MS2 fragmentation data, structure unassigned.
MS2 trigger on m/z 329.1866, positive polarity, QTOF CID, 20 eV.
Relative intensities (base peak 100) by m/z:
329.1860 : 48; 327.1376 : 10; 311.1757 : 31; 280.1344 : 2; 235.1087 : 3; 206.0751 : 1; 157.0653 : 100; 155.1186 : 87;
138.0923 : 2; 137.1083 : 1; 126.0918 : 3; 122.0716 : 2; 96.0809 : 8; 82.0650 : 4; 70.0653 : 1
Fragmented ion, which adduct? [M+H]+
Determine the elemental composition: C19H24N2O3
Predicted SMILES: CNC(=O)CC1(O)CCCN(C(=O)c2ccc3c(c2)CCC=C3)C1
